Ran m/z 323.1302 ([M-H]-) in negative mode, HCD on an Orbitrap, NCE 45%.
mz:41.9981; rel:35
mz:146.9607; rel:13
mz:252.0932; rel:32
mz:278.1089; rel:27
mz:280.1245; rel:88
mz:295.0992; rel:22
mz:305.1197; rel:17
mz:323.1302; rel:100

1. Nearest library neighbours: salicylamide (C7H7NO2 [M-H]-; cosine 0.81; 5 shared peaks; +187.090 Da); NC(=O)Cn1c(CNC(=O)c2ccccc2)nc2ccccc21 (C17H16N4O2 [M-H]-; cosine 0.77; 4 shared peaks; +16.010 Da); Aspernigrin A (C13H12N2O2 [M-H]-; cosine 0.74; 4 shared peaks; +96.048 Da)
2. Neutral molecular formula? C18H17FN4O
3. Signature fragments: 41.9981 = cyanate
4. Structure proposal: NC(=O)c1cccc2[nH]c(-c3ccc(C4CCCN4)cc3F)nc12
